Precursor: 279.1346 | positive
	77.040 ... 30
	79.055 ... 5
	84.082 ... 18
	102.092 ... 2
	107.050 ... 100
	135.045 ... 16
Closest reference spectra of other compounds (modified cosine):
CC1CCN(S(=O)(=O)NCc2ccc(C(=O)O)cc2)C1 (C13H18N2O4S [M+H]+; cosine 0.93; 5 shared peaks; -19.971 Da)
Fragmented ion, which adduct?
[M+H]+
Provide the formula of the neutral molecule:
C14H18N2O4
Annotated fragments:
135.045 C8H7O2+; 107.050 C7H7O+; 84.082 C5H10N+; 79.055 C6H7+; 77.040 C6H5+
Give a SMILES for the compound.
C(NC(=O)NC1CCOC1C)c1ccc(C(=O)O)cc1
Instrument:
Bruker timsTOF Pro 2
Energy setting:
60 eV
Collision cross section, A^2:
165.6
